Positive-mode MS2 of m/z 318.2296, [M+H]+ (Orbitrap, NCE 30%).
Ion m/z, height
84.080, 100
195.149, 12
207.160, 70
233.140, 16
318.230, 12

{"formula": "C17H27N5O", "name": "N-cyclopentyl-3-[methyl(5-methylpyrimidin-2-yl)amino]piperidine-1-carboxamide", "smiles": "C1CCC(NC(=O)N2CCCC(N(C)c3ncc(C)cn3)C2)C1"}
